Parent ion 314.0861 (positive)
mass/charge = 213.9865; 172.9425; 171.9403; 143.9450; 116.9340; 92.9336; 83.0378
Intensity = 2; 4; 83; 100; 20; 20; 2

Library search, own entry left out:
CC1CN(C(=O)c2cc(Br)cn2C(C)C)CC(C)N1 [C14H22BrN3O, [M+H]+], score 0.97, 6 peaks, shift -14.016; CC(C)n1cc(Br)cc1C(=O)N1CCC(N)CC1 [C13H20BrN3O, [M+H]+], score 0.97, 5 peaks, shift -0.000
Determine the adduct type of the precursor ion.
[M+H]+
Which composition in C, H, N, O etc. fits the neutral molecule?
C13H20BrN3O
Write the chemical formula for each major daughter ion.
171.9403 C5H3BrNO+; 143.9450 C4H3BrN+
Canonical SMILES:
C(=O)(c1cc(Br)cn1C(C)C)N1CCNCC1C
Which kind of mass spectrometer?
Bruker timsTOF Pro 2
Which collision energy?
60 eV
CCS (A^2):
169.4
